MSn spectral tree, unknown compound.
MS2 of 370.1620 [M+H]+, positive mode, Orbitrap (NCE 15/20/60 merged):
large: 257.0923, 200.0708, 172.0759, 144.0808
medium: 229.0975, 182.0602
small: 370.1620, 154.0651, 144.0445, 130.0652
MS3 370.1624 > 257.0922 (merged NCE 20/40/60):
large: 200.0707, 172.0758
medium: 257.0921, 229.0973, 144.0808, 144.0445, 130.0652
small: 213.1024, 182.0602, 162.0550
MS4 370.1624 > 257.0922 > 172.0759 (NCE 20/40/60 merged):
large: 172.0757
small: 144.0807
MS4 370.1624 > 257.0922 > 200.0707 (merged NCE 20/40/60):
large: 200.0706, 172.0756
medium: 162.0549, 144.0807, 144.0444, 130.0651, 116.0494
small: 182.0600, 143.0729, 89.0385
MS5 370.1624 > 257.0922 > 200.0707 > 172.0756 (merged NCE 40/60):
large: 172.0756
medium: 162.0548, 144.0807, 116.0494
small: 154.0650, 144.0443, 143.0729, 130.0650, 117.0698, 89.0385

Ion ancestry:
C17H20N7O3+ -(C3H7N5)-> C14H13N2O3+ -(C3H3NO2)-> C11H10NO+
C17H20N7O3+ -(C3H7N5)-> C14H13N2O3+ -(C2H3NO)-> C12H10NO2+ -(CO)-> C11H10NO+
formula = C17H19N7O3
smiles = CC12CCC(=O)N1c1ccccc1C(=O)N2CC(=O)NCCn1ncnn1
